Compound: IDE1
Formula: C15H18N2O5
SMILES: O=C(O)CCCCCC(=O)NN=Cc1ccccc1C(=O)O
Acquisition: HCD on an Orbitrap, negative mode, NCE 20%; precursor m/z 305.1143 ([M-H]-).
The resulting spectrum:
[158.0818, 1.00] (C7H12NO3-)
[97.0655, 0.68] (C6H9O-)
[261.1234, 0.46] (C14H17N2O3-)
[102.0345, 0.33] (C7H4N-)
[146.0243, 0.30] (C8H4NO2-)
[305.1132, 0.25] (C15H17N2O5-)
[114.0920, 0.09] (C6H12NO-)
[119.0611, 0.05] (C7H7N2-)
[141.0553, 0.04] (C7H9O3-)
[41.9982, 0.03] (CNO-)
[91.0548, 0.03] (C7H7-)
[243.1129, 0.03] (C14H15N2O2-)
[145.0403, 0.02] (C8H5N2O-)
